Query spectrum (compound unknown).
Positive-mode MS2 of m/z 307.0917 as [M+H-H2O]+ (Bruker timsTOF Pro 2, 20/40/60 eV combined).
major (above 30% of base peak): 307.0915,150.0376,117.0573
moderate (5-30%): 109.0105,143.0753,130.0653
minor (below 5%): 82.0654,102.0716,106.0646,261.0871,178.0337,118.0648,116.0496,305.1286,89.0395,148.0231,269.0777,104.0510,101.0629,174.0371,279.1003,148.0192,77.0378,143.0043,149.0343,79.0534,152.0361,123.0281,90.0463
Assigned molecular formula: C15H17FN2O3S. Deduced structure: O=C1CSc2ccccc2N1CC(=O)N1CC(F)CC1CO. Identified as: 4-{2-[(2S,4S)-4-fluoro-2-(hydroxymethyl)pyrrolidin-1-yl]-2-oxoethyl}-3,4-dihydro-2H-1,4-benzothiazin-3-one.
